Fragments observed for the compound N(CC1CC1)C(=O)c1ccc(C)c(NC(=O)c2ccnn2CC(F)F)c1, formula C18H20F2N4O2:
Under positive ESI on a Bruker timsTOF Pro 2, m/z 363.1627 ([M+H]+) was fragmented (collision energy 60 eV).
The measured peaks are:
(159.037, 100), (139.031, 62), (104.050, 9), (77.039, 9), (143.073, 8), (119.025, 8), (145.059, 7), (170.071, 6), (199.073, 6), (84.025, 5), (125.052, 5), (132.046, 4), (79.054, 4), (171.074, 4), (144.080, 3), (264.094, 3)
